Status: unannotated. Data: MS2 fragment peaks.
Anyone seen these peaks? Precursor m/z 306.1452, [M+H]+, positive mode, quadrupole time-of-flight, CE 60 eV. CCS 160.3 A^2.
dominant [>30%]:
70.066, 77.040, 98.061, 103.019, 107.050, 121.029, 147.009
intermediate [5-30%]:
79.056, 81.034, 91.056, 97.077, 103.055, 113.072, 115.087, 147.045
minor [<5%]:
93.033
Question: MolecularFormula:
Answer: C15H19N3O4
Question: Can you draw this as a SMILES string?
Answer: NC(=O)c1ccc(OCCC(=O)NC2CCCNC2=O)cc1
